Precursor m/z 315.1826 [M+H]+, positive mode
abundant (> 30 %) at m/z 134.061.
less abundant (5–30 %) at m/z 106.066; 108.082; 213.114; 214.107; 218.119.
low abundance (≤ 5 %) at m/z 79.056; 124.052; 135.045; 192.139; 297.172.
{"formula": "C17H22N4O2", "neutral_losses": "H2O (water) to 297.172", "groups": "amide, benzene ring, pyrazole", "name": "3-methyl-N-(3-methyl-1H-pyrazol-5-yl)-4-(3-methylbutanamido)benzamide", "smiles": "Cc1cc(NC(=O)c2ccc(NC(=O)CC(C)C)c(C)c2)[nH]n1", "instrument": "Bruker timsTOF Pro 2", "collision_energy": "40 eV", "ccs": "188.4"}
